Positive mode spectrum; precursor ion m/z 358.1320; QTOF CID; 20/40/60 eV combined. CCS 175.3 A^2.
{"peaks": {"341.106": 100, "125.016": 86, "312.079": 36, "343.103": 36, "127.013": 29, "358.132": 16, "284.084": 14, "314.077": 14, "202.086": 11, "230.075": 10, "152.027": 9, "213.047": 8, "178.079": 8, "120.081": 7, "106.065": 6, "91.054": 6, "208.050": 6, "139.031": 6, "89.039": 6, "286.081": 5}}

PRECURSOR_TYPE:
[M+H]+
Enter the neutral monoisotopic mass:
357.1244
Elemental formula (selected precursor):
C19H21ClN3O2+
Major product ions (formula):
341.106 C19H18ClN2O2+, 312.079 C18H15ClNO2+, 125.016 C7H6Cl+
How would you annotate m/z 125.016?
C7H6Cl+
Which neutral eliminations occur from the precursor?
H3N (ammonia) to 341.106
Can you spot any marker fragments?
125.016 = chlorobenzyl, 91.054 = benzyl/tropylium
What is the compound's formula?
C19H20ClN3O2
From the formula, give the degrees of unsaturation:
11
Q: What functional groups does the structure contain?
amide; lactam; primary amine; benzene ring; aryl chloride
Propose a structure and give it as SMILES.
NCc1cccc(NC(=O)C2CC(=O)N(Cc3ccccc3Cl)C2)c1
